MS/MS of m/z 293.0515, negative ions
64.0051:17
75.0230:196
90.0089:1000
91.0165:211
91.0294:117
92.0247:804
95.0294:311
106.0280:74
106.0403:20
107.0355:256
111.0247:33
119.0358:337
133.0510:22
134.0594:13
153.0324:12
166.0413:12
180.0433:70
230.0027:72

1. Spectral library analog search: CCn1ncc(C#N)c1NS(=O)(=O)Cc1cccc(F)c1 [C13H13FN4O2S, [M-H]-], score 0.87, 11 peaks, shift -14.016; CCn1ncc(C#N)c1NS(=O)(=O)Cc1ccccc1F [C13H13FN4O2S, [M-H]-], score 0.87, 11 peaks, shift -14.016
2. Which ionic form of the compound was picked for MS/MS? [M-H]-
3. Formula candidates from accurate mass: C12H11FN4O2S (+0.3 ppm), C16H16Cl2O (+3.3 ppm), C15H10N4OS (+4.2 ppm), C11H13ClF6 (-7.6 ppm), C9H13Cl2FN6 (+8.5 ppm); 61 CHNOPSFCl formulas within 10 ppm
4. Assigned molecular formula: C12H11FN4O2S
5. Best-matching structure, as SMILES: CCn1ncc(C#N)c1NS(=O)(=O)c1ccccc1F
6. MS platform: Bruker timsTOF Pro 2
7. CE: 60 eV
8. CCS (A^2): 168.0
